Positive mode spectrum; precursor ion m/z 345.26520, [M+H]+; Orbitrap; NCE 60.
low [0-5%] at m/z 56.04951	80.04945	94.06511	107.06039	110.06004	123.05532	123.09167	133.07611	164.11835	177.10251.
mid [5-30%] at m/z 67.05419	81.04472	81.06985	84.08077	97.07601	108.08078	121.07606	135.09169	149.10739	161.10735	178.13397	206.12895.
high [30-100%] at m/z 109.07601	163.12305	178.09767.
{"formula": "C20H32N4O", "smiles": "CCn1cc(C2CCN(C(=O)NCCC3=CCCCCC3)CC2)cn1"}
